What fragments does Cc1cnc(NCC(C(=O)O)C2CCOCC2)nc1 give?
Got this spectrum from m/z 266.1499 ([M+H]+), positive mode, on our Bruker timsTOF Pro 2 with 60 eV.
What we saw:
66.0346 5
78.0345 2
80.0501 6
81.0452 6
93.0451 84
95.0608 18
107.0479 2
111.0557 3
122.0717 100
